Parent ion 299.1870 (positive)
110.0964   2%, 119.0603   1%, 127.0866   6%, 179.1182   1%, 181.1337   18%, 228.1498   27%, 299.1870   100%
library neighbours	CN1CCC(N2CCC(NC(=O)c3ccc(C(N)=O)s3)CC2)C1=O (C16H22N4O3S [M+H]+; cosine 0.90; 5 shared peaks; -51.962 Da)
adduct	[M+H]+
neutral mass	298.1794
candidate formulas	C17H22N4O (+1.2 ppm), C17H30S2 (+2.8 ppm), C15H27N2O2P (-4.3 ppm); 8 CHNOPSFCl formulas within 5 ppm
formula	C17H22N4O
fragments	228.1498 C14H18N3+, 181.1337 C10H17N2O+, 127.0866 C6H11N2O+
groups	lactam; tertiary amine; pyridine; piperidine
smiles	O=C1C(N2CCC(c3c[nH]c4ncccc34)CC2)CCN1C
instrument	Orbitrap ID-X
collision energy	20% (normalized)
